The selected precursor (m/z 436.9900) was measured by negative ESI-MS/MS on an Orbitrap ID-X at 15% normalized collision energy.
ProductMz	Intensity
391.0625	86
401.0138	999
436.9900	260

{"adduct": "[M+Cl]-", "formula": "C16H16Cl2N2O4S", "precursor_ion": "C16H16Cl3N2O4S-", "smiles": "CNS(=O)(=O)c1cc(C(=O)N2CCc3c(Cl)cc(Cl)cc3C2)c(C)o1", "name": "4-(5,7-dichloro-1,2,3,4-tetrahydroisoquinoline-2-carbonyl)-N,5-dimethylfuran-2-sulfonamide"}
